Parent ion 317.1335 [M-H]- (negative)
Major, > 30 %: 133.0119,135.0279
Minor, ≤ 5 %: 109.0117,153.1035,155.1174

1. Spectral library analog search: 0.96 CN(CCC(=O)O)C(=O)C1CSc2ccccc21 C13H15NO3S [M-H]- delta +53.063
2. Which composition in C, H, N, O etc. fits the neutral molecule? C17H22N2O2S
3. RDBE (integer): 8
4. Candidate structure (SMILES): CNC(=O)C1CCCCC1NC(=O)C1CSc2ccccc21
5. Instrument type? Bruker timsTOF Pro 2
6. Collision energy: 60 eV
7. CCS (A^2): 172.6
